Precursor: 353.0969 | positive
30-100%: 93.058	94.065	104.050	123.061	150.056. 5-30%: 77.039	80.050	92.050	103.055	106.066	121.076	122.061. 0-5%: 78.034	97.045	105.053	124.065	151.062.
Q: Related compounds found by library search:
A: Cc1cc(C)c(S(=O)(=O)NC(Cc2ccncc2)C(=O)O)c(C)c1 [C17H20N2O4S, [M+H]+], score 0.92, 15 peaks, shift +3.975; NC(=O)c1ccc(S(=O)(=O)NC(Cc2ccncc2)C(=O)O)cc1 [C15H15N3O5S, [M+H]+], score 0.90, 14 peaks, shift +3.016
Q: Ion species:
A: [M+H]+
Q: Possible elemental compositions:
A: C16H17FN2O4S (+0.9 ppm), C16H20ClF3OS (+5.9 ppm), C8H13F5N6O4 (-6.3 ppm), C13H21O9P (-7.7 ppm); 116 CHNOPSFCl formulas within 10 ppm
Q: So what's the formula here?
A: C16H17FN2O4S
Q: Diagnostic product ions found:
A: 77.039 = phenyl
Q: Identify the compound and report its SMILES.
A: Cc1cc(S(=O)(=O)NC(Cc2ccncc2)C(=O)O)cc(C)c1F
Q: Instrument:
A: Bruker timsTOF Pro 2
Q: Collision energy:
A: 60 eV
Q: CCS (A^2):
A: 183.1
